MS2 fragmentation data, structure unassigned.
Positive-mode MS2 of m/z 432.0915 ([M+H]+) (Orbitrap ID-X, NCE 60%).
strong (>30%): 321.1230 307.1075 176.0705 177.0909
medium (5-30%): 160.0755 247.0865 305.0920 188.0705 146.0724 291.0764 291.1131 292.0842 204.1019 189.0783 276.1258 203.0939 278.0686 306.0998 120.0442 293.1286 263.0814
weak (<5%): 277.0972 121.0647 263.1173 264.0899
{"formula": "C20H22BrN3O3", "smiles": "CNC(=O)N1N=C(c2ccc(Br)cc2)c2cc(OC)c(OC)cc2CC1C"}
